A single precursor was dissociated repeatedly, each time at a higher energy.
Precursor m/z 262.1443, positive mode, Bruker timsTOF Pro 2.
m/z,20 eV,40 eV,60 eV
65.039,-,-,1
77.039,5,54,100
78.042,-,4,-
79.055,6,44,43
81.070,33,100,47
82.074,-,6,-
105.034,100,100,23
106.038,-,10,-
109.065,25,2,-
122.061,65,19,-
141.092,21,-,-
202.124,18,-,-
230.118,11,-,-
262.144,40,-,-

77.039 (C6H5+) becomes the base peak at high energy, while 105.034 (C7H5O+) holds that role at low energy.
Adduct	[M+H]+
Fragments	230.118 C14H16NO2+, 202.124 C13H16NO+, 141.092 C8H13O2+, 122.061 C7H8NO+, 109.065 C7H9O+, 105.034 C7H5O+, 81.070 C6H9+, 79.055 C6H7+
Formula	C15H19NO3
Smiles	COC(=O)C1CCC(NC(=O)c2ccccc2)CC1
